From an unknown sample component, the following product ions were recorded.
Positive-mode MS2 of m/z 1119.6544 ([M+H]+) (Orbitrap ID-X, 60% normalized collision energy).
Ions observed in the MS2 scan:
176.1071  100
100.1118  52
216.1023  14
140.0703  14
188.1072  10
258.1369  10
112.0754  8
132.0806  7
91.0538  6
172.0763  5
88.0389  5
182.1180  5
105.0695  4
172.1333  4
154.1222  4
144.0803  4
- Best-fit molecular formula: C60H90N6O14
- Double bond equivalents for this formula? 19
- Likely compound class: Depsipeptides
- Substructure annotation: lactone, lactam, aniline nitrogen, benzene ring, morpholine
- Resolved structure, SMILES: c1cc(CC2OC(=O)C(CC(C)C)N(C)C(=O)C(C)OC(=O)C(CC(C)C)N(C)C(=O)C(Cc3ccc(N4CCOCC4)cc3)OC(=O)C(CC(C)C)N(C)C(=O)C(C)OC(=O)C(CC(C)C)N(C)C2=O)ccc1N1CCOCC1
- What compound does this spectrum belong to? Emodepside
